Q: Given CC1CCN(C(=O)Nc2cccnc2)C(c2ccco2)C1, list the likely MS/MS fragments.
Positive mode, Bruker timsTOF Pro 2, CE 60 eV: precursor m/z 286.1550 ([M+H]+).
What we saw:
(121.0403 100); (78.0348 9); (93.0454 7); (81.0341 6); (94.0293 4); (91.0550 3); (77.0392 2)
